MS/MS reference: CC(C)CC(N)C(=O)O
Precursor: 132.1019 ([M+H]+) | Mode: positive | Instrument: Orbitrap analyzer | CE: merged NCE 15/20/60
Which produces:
MAJOR [> 30 %]:
86.0962 [C5H12N+]
MODERATE [5–30 %]:
41.0385 [C3H5+]	43.0542 [C3H7+]	44.0494 [C2H6N+]	132.1019 [C6H14NO2+]
